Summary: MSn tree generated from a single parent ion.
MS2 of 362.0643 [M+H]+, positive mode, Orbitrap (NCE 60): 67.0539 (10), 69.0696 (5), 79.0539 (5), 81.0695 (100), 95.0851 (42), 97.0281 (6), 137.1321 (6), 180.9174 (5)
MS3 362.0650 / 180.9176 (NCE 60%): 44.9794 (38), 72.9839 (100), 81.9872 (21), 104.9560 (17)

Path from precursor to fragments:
C15H21ClNO3S2+, minus C11H19NO gives C4H2ClO2S2+
Predicted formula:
C15H20ClNO3S2
Give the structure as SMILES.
O=C(NS(=O)(=O)c1sccc1Cl)C1CCC2CCCCC2C1
